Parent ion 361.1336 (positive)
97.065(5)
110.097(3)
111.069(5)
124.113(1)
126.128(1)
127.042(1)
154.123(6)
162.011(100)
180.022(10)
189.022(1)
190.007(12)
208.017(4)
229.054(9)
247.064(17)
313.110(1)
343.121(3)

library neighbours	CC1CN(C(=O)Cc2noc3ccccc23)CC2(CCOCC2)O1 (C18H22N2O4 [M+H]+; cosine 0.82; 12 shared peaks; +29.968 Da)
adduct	[M+H]+
formula	C19H21ClN2O3
smiles	CC1CN(C(=O)c2ccc3ccc(Cl)cc3n2)CC2(CCOCC2)O1
instrument	Bruker timsTOF Pro 2
collision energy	40 eV
ccs	188.2
